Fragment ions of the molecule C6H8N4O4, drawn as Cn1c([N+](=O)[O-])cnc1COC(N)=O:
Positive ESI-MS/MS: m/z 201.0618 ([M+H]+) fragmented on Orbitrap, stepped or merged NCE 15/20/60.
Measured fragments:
140.0453 (100), 55.0415 (40), 42.0099 (6), 54.0337 (6), 67.0414 (5), 42.0337 (4), 201.0621 (4), 110.0473 (3), 94.0523 (2)
